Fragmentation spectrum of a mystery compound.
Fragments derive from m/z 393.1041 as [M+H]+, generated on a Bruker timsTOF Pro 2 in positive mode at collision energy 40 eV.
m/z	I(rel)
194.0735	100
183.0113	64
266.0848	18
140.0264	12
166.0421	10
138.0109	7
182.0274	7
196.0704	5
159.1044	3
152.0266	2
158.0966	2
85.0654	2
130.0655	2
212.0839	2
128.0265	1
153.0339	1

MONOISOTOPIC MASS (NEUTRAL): 392.0961. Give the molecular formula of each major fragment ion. 266.0848 C13H16NO3S+, 194.0735 C11H13ClN+, 183.0113 C8H7O3S+, 166.0421 C9H9ClN+, 140.0264 C7H7ClN+. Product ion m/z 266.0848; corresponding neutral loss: C6H6ClN. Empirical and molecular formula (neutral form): C19H21ClN2O3S. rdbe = 10. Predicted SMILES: CS(=O)(=O)c1ccccc1C(=O)NC1CCCN(c2ccccc2Cl)C1.
